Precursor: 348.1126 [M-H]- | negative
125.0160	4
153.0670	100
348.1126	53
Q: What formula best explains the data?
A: C17H20ClN3O3
Q: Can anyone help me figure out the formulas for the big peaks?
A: 153.0670 C7H9N2O2-; 125.0160 C7H6Cl-
Q: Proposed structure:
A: COCCn1nc(C(=O)NC(C)Cc2cccc(Cl)c2)ccc1=O
Q: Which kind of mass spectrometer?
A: Bruker timsTOF Pro 2
Q: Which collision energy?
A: 20/40 eV combined
Q: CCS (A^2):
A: 188.8
